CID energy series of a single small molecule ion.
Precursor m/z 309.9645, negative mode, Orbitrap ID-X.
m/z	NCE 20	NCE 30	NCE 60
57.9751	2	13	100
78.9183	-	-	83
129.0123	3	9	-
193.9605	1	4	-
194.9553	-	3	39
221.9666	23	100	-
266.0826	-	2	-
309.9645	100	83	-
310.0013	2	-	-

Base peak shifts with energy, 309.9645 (C11H9BrN3OS-) first, then 57.9751 (CNS-) at the top of the ramp.
{"adduct": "[M-H]-", "fragments": "221.9666 C8H5BrN3-; 78.9183 Br-; 57.9751 CNS-", "formula": "C11H10BrN3OS", "smiles": "CC1SC(NN=Cc2cccc(Br)c2)=NC1=O"}
